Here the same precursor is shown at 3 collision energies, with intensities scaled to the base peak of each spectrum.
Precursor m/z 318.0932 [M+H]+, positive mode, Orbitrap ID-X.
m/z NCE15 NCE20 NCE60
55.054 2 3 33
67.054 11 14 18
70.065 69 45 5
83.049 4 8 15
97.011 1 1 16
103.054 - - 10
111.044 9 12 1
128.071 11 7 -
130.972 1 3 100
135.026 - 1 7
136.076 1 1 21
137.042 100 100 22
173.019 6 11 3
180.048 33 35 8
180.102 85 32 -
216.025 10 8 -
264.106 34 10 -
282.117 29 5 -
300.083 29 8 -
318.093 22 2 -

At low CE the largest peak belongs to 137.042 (C8H9S+); by high CE, 130.972 (C5H4ClS+) is largest.
Which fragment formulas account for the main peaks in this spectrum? 300.083 C14H19ClNO2S+, 282.117 C14H20NO3S+, 264.106 C14H18NO2S+, 216.025 C9H11ClNOS+, 180.102 C10H14NO2+, 180.048 C9H10NOS+, 173.019 C8H10ClS+, 137.042 C8H9S+
Proposed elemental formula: C14H20ClNO3S
What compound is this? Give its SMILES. O=C(NCCCCc1ccc(Cl)s1)C(O)C1(O)CCC1
